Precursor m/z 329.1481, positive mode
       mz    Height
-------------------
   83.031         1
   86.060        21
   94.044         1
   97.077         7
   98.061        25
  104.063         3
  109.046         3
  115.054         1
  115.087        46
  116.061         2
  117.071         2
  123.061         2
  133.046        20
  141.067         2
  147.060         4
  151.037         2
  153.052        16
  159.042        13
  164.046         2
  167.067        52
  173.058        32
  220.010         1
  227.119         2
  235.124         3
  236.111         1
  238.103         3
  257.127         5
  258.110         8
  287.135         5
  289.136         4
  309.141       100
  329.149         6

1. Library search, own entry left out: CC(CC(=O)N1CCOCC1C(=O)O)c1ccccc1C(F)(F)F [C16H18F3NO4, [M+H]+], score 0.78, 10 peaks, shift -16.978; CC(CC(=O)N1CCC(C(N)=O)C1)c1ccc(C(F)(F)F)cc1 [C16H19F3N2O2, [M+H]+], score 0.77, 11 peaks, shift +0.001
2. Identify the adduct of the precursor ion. [M+H]+
3. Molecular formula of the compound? C16H19F3N2O2
4. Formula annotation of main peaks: 309.141 C16H19F2N2O2+, 173.058 C9H8F3+, 115.087 C5H11N2O+
5. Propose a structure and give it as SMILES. CC(CC(=O)N1CCNC(=O)CC1)c1ccc(C(F)(F)F)cc1
6. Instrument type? Bruker timsTOF Pro 2
7. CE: stepped 20/40/60 eV
8. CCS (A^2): 166.9
